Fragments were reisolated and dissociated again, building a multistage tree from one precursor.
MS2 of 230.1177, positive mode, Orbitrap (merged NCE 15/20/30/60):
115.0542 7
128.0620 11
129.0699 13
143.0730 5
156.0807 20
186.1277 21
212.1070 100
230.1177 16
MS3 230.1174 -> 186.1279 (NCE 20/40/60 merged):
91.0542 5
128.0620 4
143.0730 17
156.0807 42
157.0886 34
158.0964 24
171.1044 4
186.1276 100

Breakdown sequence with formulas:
C14H16NO2+ -(CO2)-> C13H16N+
Adduct: [M+H]+
Formula: C14H15NO2
Smiles: CCn1cc(-c2ccccc2)c(C(=O)O)c1C
